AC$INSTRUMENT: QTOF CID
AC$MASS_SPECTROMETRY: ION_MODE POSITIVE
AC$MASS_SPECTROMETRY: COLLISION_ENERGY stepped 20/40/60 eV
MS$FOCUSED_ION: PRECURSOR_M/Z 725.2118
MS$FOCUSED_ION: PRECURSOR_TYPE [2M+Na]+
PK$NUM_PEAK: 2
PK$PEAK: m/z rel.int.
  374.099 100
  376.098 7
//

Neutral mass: 351.1105. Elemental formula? C18H19F2NO2S. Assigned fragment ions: 374.099 C18H19F2NNaO2S+.
